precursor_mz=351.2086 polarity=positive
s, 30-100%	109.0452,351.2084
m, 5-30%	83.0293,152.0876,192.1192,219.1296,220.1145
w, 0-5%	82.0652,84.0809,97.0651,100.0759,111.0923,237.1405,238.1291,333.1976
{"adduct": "[M+H]+", "formula": "C19H27FN2O3", "fragments": "220.1145 C13H15FNO+; 219.1296 C13H16FN2+; 192.1192 C12H15FN+; 152.0876 C9H11FN+; 109.0452 C7H6F+", "smiles": "O=C(NC1(CO)CCOCC1)C1CCCN(Cc2cccc(F)c2)C1", "instrument": "Bruker timsTOF Pro 2", "collision_energy": "stepped 20/40/60 eV", "ccs": "184.8"}
